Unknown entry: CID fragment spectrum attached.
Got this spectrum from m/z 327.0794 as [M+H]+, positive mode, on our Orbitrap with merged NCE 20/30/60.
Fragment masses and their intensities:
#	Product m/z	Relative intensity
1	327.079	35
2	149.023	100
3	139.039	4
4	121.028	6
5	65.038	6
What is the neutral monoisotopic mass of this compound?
326.0725
Provide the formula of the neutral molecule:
C17H14N2O3S
Rings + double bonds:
12
Proposed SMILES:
Cc1cc(C)c2nc(NC(=O)c3ccc4c(c3)OCO4)sc2c1
